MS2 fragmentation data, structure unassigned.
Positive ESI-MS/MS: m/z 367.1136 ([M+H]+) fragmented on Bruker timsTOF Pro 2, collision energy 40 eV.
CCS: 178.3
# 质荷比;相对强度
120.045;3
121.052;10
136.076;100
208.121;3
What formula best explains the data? C17H19FN2O4S
Connectivity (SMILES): CCNC(=O)CN(c1ccccc1OC)S(=O)(=O)c1ccc(F)cc1
